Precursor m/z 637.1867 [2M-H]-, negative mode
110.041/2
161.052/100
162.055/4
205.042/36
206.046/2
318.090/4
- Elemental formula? C15H14FN3O4
- Substructure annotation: carboxylic acid, amide, benzene ring, morpholine, pyrazole, aryl fluoride
- Connectivity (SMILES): O=C(O)C1COCCN1C(=O)c1ccn(-c2ccc(F)cc2)n1
- Instrument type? Bruker timsTOF Pro 2
- Which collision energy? 60 eV
- Collision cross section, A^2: 228.6
